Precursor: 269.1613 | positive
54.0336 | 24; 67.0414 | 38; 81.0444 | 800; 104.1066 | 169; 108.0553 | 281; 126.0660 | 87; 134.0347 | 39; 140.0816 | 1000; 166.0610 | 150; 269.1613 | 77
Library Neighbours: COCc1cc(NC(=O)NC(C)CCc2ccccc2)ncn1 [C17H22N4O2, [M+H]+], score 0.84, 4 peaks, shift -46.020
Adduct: [M+H]+
Candidate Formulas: C12H20N4O3 (+1.8 ppm), C9H21FN4O4 (-2.5 ppm), C10H22F2N4S (+2.6 ppm); 5 CHNOPSFCl formulas within 5 ppm
Formula: C12H20N4O3
Fragments: 140.0816 C6H10N3O+; 108.0553 C5H6N3+; 81.0444 C4H5N2+
Smiles: COCc1ccnc(NC(=O)NC(CO)C(C)C)n1
Instrument: Orbitrap ID-X
Collision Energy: merged NCE 20/30/60
